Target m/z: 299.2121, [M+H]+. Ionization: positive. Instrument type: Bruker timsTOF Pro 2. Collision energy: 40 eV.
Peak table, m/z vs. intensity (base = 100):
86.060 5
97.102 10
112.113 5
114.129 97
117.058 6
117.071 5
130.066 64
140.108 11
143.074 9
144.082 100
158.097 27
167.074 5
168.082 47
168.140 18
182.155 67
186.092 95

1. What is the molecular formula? C19H26N2O
2. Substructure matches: amide, benzene ring, indole, piperidine
3. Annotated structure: CC1CC(C)CN(C(=O)CCCc2c[nH]c3ccccc23)C1
4. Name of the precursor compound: 1-(3,5-dimethylpiperidin-1-yl)-4-(1H-indol-3-yl)butan-1-one
